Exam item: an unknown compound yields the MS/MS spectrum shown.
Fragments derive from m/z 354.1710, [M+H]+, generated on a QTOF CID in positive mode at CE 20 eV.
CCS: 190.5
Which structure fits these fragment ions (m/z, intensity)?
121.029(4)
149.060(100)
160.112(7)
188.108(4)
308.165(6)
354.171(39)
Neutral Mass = 353.1627
Formula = C21H23NO4
Rdbe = 11
Smiles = CCOc1ccc(C(=O)N2CCC(C(=O)O)(c3ccccc3)CC2)cc1
